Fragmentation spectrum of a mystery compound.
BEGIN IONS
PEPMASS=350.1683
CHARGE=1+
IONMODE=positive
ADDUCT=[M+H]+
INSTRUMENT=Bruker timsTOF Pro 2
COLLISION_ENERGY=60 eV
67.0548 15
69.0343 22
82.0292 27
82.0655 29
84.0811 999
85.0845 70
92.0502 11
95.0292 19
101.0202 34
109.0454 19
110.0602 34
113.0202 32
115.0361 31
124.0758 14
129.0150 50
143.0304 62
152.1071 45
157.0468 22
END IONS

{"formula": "C18H21F2N3O2", "smiles": "O=C(CCCOc1ccc(F)cc1F)N1CCCC(n2cccn2)C1", "name": "4-(2,4-difluorophenoxy)-1-[3-(1H-pyrazol-1-yl)piperidin-1-yl]butan-1-one"}
